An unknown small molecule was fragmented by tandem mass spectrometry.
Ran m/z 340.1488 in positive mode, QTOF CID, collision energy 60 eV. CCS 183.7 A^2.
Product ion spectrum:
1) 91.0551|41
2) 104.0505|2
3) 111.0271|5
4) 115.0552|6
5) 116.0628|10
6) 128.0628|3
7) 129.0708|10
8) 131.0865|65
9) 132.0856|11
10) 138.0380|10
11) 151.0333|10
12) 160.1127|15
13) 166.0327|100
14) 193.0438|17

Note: [M+H]+ assumed; M = 340.1488 - 1.0073 = 339.1415 Da.
Formula: C19H21N3OS, +2.9 ppm, RDBE 11 (one of 52 candidates at 10 ppm).
Peak-by-peak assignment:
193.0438 C9H9N2OS+, loss of C10H13N
160.1127 C11H14N+, loss of C8H8N2OS
151.0333 C7H7N2S+, loss of C12H15NO
131.0865 C10H11+, loss of C9H11N3OS
129.0708 C10H9+, loss of C9H13N3OS
116.0628 C9H8+, loss of C10H14N3OS
91.0551 C7H7+, loss of C12H15N3OS; benzyl/tropylium
It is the C19H21N3OS compound drawn as Cc1sc2nc(CN3Cc4ccccc4CC3C)[nH]c(=O)c2c1C.
